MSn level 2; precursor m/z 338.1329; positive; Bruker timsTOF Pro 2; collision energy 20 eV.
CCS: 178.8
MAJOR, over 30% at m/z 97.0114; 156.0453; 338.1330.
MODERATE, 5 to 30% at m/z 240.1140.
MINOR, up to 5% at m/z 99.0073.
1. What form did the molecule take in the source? [M+H]+
2. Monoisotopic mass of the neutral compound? 337.1249
3. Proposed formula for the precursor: C19H20N3OS+
4. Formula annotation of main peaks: 240.1140 C14H14N3O+; 156.0453 C10H6NO+; 97.0114 C5H5S+
5. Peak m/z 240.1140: C14H14N3O+
6. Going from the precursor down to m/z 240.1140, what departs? C5H6S
7. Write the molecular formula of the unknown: C19H19N3OS
8. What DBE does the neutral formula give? 12
9. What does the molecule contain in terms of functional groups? amide, tertiary amine, benzene ring, pyridine, piperazine, thiophene
10. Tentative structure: O=C(c1cccc2cccnc12)N1CCN(Cc2cccs2)CC1
11. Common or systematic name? 8-{4-[(thiophen-2-yl)methyl]piperazine-1-carbonyl}quinoline
